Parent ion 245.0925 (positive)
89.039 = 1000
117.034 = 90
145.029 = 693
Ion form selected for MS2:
[M+H]+
Assigned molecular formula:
C13H12N2O3
Top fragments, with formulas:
145.029 C9H5O2+, 117.034 C8H5O+, 89.039 C7H5+
Degrees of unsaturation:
9
Elucidated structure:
c1(C(=O)N2CCNC(=O)C2)coc2ccccc12
Instrument:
Bruker timsTOF Pro 2
Which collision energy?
60 eV
CCS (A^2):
154.1
